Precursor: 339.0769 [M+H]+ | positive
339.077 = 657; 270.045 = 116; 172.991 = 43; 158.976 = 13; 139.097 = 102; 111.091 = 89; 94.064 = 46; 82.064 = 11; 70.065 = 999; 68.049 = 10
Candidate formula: C15H16Cl2N4O
Which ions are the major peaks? 139.097 C6H11N4+; 94.064 C6H8N+; 70.065 C4H8N+
Characteristic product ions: 70.065 = pyrrolinium (proline/pyrrolidine immonium)
Which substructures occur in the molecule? amide; benzene ring; pyrrolidine; aryl chloride
Top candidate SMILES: O=C(CCc1ccc(Cl)c(Cl)c1)N1CCC(n2ccnn2)C1
Which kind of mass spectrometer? Orbitrap ID-X
CE: NCE 20%
